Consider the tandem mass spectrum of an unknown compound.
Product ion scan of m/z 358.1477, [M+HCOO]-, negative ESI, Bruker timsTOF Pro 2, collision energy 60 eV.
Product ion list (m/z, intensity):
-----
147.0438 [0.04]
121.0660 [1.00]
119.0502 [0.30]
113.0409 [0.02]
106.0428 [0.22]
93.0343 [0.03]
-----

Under [M+HCOO]-, neutral M equals 358.1477 - 44.9982 = 313.1495 Da.
Of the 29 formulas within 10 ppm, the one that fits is C16H21F2NO3 (+1.7 ppm, RDBE 6).
With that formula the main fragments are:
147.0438 C9H7O2-, loss of C8H15F2NO3
121.0660 C8H9O-, loss of C9H13F2NO4
119.0502 C8H7O-, loss of C9H15F2NO4
106.0428 C7H6O-, loss of C10H16F2NO4
93.0343 C6H5O-, loss of C11H17F2NO4
Top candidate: N-[(4,4-difluoro-1-hydroxycyclohexyl)methyl]-2-(3-hydroxyphenyl)propanamide, C16H21F2NO3, SMILES CC(C(=O)NCC1(O)CCC(F)(F)CC1)c1cccc(O)c1
